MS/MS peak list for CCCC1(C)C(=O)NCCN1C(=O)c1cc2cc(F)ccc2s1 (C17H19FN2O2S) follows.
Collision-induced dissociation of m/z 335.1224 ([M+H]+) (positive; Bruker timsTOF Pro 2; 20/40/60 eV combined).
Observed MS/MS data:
large, over 30% | 178.9971 [C9H4FOS+]	222.0390 [C11H9FNOS+]	307.1281 [C16H20FN2OS+]
medium, 5 to 30% | 107.0296	151.0020 [C8H4FS+]	335.1234 [C17H20FN2O2S+]
small, up to 5% | 86.0969 [C5H12N+]	97.0649 [C6H9O+]	195.0757	264.0860 [C14H15FNOS+]
